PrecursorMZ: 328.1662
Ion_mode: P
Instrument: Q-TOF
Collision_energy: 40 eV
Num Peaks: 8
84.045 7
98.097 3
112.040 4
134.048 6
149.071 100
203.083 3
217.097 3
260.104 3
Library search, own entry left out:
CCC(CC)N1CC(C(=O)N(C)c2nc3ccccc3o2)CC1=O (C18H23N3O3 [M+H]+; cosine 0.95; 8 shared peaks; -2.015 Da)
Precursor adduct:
[M+H]+
Uncharged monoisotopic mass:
327.1583
Formula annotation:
C18H21N3O3
Assigned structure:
CN(C(=O)C1CC(=O)N(C2CCCC2)C1)c1nc2ccccc2o1
